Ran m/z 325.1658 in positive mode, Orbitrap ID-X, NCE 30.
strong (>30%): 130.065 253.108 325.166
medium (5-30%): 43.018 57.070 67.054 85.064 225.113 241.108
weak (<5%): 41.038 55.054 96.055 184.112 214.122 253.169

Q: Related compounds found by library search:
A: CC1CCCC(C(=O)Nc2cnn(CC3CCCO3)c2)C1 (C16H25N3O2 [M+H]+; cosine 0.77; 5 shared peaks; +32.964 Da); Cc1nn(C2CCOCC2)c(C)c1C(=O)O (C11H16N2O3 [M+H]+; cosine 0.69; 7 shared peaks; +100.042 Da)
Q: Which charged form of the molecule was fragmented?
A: [M+H]+
Q: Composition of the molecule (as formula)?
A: C18H20N4O2
Q: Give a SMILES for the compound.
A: c1(NC(=O)Cn2ccc3ccccc32)cnn(C2CCOCC2)c1
